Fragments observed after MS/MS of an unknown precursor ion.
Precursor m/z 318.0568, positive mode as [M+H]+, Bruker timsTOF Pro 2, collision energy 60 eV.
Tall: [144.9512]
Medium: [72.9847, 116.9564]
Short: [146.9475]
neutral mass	317.0489
formula	C13H16ClNO4S
rdbe	6
groups	carboxylic acid, amide, thiophene, aryl chloride
smiles	O=C(O)CCN(CC1CCCO1)C(=O)c1ccc(Cl)s1
